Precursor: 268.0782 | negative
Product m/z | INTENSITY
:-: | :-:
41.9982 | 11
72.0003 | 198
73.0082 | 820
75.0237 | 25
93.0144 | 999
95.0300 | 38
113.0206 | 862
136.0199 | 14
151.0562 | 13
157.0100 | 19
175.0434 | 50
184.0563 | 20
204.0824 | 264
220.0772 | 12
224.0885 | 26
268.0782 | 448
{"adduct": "[M-H]-", "formula": "C13H13F2NO3", "fragments": "113.0206 C6H3F2-, 93.0144 C6H2F-, 73.0082 C6H-", "rdbe": "7", "groups": "carboxylic acid, amide, benzene ring, aryl fluoride", "smiles": "O=C(NC1(C(=O)O)CCCC1)c1cc(F)ccc1F", "instrument": "Orbitrap ID-X, MSn scans merged into one pseudo-MS2", "collision_energy": "stepped or merged NCE 20/30/40/60"}
